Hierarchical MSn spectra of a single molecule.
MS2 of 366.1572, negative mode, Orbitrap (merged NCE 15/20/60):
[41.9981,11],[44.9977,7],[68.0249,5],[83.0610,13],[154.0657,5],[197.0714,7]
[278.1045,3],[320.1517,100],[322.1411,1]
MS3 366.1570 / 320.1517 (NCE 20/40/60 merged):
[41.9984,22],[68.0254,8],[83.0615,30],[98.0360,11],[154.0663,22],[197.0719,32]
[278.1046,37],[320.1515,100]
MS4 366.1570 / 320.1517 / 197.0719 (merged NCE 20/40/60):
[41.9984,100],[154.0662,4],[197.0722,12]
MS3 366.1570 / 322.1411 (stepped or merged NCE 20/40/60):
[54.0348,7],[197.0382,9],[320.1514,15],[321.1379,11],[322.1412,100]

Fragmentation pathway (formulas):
C19H20N5O3-, minus CH2O2 gives C18H18N5O-, minus C6H9N3 gives C12H9N2O-
C19H20N5O3-, minus CH2NO gives C18H18N4O2-
ADDUCT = [M+HCOO]-
FORMULA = C18H19N5O
SMILES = CC(C)n1ncnc1CNC(=O)c1cncc(-c2ccccc2)c1
